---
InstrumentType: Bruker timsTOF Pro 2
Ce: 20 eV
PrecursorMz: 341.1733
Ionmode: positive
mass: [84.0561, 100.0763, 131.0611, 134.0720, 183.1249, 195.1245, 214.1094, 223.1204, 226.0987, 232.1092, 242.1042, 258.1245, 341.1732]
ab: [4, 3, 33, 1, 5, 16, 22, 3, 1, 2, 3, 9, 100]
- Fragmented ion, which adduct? [M+H]+
- MolecularFormula: C17H20N6O2
- Deduced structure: COC1CC(c2nncn2C)N(C(=O)Cn2ncc3ccccc32)C1
